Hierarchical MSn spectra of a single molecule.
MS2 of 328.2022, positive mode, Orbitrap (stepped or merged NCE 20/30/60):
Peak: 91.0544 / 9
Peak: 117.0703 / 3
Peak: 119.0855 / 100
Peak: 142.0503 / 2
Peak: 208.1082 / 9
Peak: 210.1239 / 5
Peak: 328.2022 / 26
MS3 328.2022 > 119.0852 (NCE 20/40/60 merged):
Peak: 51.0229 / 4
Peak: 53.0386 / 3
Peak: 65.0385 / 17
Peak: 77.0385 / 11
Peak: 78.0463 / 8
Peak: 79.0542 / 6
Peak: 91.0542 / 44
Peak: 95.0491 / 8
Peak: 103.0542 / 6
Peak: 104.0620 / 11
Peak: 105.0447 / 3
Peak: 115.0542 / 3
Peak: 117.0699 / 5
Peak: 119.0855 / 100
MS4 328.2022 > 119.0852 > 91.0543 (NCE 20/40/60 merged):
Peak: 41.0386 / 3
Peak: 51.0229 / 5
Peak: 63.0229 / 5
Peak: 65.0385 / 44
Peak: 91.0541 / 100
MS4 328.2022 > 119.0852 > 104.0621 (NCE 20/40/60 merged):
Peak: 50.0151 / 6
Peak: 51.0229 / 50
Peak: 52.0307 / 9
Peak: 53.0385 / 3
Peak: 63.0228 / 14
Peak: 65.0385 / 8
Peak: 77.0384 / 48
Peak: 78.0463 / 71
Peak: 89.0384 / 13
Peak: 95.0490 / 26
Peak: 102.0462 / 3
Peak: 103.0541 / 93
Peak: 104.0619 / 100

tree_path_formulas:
C19H26N3O2+ -(C10H15N3O2)-> C9H11+ -(C2H4)-> C7H7+
C19H26N3O2+ -(C10H15N3O2)-> C9H11+ -(CH3)-> C8H8+
Adduct	[M+H]+
Formula	C19H25N3O2
Name	1-(2,5-DIMETHYL-1,3-OXAZOLE-4-CARBONYL)-4-[(3,4-DIMETHYLPHENYL)METHYL]PIPERAZINE
Smiles	Cc1nc(C(=O)N2CCN(Cc3ccc(C)c(C)c3)CC2)c(C)o1
